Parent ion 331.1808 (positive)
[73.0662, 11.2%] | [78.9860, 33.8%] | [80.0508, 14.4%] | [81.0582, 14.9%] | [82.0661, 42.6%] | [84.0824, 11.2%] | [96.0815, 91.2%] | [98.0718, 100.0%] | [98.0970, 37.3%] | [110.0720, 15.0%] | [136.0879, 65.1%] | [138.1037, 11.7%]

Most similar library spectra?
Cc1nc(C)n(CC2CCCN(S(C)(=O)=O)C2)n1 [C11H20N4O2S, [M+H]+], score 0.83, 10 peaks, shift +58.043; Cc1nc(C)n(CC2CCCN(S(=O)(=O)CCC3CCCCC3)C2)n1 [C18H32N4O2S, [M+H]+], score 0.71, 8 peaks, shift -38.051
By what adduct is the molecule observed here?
[M+H]+
Empirical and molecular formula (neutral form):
C14H26N4O3S
What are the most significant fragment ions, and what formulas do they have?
136.0879 C7H10N3+, 98.0718 C4H8N3+, 96.0815 C6H10N+
Which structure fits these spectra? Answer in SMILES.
COC(C)CS(=O)(=O)N1CCCC(Cn2nc(C)nc2C)C1
Instrument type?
Bruker timsTOF Pro 2
Energy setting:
60 eV
Collision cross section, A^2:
171.5
